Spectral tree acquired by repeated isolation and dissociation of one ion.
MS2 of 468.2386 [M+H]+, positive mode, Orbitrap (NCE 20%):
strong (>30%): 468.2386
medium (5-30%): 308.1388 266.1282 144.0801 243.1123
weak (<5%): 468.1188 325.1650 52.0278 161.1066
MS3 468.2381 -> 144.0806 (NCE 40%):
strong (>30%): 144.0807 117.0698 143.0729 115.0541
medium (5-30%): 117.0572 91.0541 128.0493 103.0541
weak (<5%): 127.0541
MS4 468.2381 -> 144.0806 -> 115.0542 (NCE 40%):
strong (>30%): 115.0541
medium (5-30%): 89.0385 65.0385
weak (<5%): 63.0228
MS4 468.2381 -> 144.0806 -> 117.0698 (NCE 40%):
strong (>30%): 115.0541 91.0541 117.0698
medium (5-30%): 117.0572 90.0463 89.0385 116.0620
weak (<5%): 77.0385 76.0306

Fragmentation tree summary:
C28H30N5O2+ -(C18H20N4O2)-> C10H10N+ -(CH3N)-> C9H7+
C28H30N5O2+ -(C18H20N4O2)-> C10H10N+ -(CHN)-> C9H9+
Q: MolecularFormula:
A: C28H29N5O2
Q: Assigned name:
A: N-[2-(1H-INDOL-3-YL)ETHYL]-3-{6-METHOXY-3,4-DIMETHYL-1-PHENYL-1H-PYRAZOLO[3,4-B]PYRIDIN-5-YL}PROPANAMIDE
Q: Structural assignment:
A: COc1nc2c(c(C)nn2-c2ccccc2)c(C)c1CCC(=O)NCCc1c[nH]c2ccccc12
